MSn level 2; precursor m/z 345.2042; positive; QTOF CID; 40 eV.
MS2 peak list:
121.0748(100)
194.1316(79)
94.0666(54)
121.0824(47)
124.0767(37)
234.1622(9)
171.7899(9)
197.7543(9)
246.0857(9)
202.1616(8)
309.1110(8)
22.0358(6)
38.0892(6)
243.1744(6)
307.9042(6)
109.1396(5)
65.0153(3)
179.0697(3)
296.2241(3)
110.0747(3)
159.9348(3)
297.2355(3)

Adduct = [M+H]+
Formula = C17H24N6O2
Smiles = Cc1[nH]nc(C(=O)NCC2CCC(=O)N(C)C2c2cnn(C)c2)c1C
